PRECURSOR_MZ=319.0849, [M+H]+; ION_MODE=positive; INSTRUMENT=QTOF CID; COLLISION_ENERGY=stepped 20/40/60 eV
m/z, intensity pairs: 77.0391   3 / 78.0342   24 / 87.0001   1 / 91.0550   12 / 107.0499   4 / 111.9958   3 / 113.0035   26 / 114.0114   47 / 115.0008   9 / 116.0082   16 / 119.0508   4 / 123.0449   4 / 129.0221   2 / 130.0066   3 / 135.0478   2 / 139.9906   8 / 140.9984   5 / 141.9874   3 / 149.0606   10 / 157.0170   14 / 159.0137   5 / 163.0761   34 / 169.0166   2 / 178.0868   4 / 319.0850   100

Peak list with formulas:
163.0761 C10H11O2+; 157.0170 C6H6ClN2O+; 114.0114 C5H5ClN+; 91.0550 C7H7+; 78.0342 C5H4N+
Which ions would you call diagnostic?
107.0499 = hydroxybenzyl, 91.0550 = benzyl/tropylium
Chemical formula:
C16H15ClN2O3
Degrees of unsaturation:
10
Exam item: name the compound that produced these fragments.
3-chloro-N-[2-(2,3-dihydro-1,4-benzodioxin-6-yl)ethyl]pyridine-4-carboxamide
Elucidated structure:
O=C(NCCc1ccc2c(c1)OCCO2)c1ccncc1Cl
